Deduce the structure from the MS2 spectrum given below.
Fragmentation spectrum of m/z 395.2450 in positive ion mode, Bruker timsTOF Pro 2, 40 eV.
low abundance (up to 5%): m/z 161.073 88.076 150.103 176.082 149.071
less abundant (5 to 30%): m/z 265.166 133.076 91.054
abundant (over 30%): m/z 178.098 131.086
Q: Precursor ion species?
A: [M+H]+
Q: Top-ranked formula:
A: C23H30N4O2
Q: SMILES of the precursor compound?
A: O=C(c1c[nH]nc1C1CCCN(C2CCCc3ccccc32)C1)N1CCOCC1
Q: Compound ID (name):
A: 4-{3-[1-(1,2,3,4-tetrahydronaphthalen-1-yl)piperidin-3-yl]-1H-pyrazole-4-carbonyl}morpholine
